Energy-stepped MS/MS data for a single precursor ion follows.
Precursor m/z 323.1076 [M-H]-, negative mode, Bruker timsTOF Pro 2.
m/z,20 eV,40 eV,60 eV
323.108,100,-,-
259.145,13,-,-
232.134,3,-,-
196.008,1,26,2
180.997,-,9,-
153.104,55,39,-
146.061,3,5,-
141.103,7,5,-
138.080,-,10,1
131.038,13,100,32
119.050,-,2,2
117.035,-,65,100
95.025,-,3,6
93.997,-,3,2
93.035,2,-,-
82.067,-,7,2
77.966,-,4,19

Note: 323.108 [C15H19N2O4S-] is the top peak at low CE, replaced by 117.035 [C8H5O-] once the energy is high.
For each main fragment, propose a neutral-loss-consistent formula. 196.008 C8H6NO3S-, 117.035 C8H5O-, 77.966 NO2S-
Formula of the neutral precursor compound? C15H20N2O4S
Candidate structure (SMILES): CNC(=O)C(CC(C)C)NS(=O)(=O)c1cc2ccccc2o1
